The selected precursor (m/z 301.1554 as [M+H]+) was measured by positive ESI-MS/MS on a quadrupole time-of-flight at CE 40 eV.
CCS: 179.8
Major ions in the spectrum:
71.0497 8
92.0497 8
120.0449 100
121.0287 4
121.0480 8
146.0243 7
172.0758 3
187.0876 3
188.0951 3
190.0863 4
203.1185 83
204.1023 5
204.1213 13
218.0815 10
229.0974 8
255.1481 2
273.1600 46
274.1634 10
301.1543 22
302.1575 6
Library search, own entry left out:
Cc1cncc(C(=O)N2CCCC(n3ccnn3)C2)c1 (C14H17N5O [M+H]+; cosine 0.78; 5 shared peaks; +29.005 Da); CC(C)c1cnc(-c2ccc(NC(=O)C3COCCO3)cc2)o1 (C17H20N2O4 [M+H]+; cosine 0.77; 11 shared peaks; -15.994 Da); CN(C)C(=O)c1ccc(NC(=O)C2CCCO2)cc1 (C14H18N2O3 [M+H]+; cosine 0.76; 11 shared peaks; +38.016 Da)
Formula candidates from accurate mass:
C10H26ClN4O2P (-0.2 ppm), C14H21FN2O4 (-1.4 ppm), C17H20N2O3 (+2.4 ppm), C9H24N4O5S (+4.6 ppm); 32 CHNOPSFCl formulas within 10 ppm
Which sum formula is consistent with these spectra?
C17H20N2O3
What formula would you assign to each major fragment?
273.1600 C16H21N2O2+; 229.0974 C13H13N2O2+; 203.1185 C12H15N2O+; 120.0449 C7H6NO+; 71.0497 C4H7O+
Translate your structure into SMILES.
CC(C)c1cnc(-c2ccc(NC(=O)C3CCCO3)cc2)o1
